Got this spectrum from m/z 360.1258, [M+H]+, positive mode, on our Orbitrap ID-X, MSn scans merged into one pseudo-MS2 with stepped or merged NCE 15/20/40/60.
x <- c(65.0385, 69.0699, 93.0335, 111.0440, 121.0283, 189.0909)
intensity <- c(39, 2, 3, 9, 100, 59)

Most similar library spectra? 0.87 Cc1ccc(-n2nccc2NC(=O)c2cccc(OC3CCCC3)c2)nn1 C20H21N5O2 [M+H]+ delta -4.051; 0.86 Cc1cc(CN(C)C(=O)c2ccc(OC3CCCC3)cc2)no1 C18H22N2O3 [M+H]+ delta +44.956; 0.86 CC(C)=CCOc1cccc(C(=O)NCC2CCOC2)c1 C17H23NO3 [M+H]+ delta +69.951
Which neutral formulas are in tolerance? C19H21NO4S (-1.7 ppm), C12H27ClN3O3PS (-3.9 ppm), C23H13N5 (+4.0 ppm); 46 CHNOPSFCl formulas within 5 ppm
Best-fit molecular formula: C19H21NO4S
Equivalents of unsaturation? 10
What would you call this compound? methyl 2-{[4-(cyclopentyloxy)benzoyl]amino}-5-methyl-3-thiophenecarboxylate
Report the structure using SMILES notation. COC(=O)c1cc(C)sc1NC(=O)c1ccc(OC2CCCC2)cc1
